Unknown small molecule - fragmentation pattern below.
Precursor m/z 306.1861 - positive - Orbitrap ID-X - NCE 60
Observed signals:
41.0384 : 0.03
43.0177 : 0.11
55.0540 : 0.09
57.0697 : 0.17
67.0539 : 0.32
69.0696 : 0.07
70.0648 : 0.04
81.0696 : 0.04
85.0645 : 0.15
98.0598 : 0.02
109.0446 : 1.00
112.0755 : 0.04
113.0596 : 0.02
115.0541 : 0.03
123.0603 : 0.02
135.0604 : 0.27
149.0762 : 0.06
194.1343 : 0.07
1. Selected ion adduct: [M+H]+
2. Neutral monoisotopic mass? 305.1791
3. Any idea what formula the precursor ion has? C18H25FNO2+
4. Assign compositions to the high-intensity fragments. 135.0604 C9H8F+; 109.0446 C7H6F+; 85.0645 C5H9O+; 69.0696 C5H9+; 67.0539 C5H7+; 57.0697 C4H9+; 55.0540 C4H7+; 43.0177 C2H3O+
5. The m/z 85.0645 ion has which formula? C5H9O+
6. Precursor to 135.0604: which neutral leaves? C9H17NO2
7. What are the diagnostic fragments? 109.0446 = fluorobenzyl; 57.0697 = butyl cation
8. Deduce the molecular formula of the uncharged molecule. C18H24FNO2
9. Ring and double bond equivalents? 7
10. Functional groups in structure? amide, benzene ring, aryl fluoride
11. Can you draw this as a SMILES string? O=C(C1CCOCC1)N1CCCCC(c2ccc(F)cc2)C1
